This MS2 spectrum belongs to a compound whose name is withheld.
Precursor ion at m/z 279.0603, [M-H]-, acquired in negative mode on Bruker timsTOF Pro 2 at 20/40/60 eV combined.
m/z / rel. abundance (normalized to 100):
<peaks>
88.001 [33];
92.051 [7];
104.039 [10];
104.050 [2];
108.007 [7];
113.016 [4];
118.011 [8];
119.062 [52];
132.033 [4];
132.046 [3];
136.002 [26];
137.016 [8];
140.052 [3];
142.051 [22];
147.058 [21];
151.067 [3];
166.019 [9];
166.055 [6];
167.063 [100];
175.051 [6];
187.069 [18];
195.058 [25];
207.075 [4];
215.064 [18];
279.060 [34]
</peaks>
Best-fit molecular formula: C10H11F3N2O4. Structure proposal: CCCC(NC(=O)c1ncoc1C(F)(F)F)C(=O)O.
